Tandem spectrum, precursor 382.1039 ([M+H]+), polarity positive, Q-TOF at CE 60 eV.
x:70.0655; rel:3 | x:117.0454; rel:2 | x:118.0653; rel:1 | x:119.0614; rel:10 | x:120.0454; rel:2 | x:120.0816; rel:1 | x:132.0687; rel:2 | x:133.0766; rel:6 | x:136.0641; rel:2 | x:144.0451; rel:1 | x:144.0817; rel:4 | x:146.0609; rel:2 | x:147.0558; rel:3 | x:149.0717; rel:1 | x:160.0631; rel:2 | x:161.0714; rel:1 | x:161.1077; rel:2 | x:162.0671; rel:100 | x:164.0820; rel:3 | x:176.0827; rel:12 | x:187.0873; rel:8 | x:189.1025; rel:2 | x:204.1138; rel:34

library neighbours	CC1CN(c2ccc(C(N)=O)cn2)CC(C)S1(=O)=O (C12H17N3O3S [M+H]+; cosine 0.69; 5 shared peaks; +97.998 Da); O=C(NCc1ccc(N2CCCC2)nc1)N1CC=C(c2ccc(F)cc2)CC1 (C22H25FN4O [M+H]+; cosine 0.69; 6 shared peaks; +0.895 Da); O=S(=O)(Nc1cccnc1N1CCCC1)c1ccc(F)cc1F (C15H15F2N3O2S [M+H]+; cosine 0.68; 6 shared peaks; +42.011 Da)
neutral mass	381.0959
candidate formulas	C17H17F2N3O3S (+2.0 ppm), C11H19N5O8S (+3.1 ppm), C9H22ClFN5O6P (-3.7 ppm), C11H20ClN7O4S (-5.2 ppm); 149 CHNOPSFCl formulas within 10 ppm
formula	C17H17F2N3O3S
diagnostic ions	70.0655 = pyrrolinium (proline/pyrrolidine immonium)
smiles	NC(=O)c1ccc(N2CCCC2)c(NS(=O)(=O)c2ccc(F)cc2F)c1
name	3-(2,4-difluorobenzenesulfonamido)-4-(pyrrolidin-1-yl)benzamide
